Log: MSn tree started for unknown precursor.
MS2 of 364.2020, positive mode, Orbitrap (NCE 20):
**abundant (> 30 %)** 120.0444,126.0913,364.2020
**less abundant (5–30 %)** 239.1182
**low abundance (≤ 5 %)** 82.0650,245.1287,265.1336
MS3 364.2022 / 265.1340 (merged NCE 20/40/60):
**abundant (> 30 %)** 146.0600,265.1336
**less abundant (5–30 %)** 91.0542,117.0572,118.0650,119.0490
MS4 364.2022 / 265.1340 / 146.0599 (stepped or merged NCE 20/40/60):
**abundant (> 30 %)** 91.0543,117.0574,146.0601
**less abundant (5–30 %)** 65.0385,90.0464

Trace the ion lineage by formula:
C22H26N3O2+, minus C5H9NO gives C17H17N2O+, minus C8H9N gives C9H8NO+
Adduct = [M+H]+
Formula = C22H25N3O2
Smiles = O=C(CCC1CCNC1)Nc1ccc(C(=O)N2CCc3ccccc32)cc1
